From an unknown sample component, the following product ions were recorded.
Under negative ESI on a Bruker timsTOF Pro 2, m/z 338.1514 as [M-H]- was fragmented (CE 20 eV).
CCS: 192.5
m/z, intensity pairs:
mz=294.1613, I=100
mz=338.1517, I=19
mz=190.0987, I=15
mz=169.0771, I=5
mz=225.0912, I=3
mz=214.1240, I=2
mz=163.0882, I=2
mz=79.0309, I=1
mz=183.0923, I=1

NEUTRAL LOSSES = CO2 (carbon dioxide) to 294.1613
FORMULA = C19H21N3O3
SMILES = O=C(O)c1cnc(C(=O)N(CCc2ccccc2)C2CCCC2)cn1
NAME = 5-[cyclopentyl(2-phenylethyl)carbamoyl]pyrazine-2-carboxylic acid
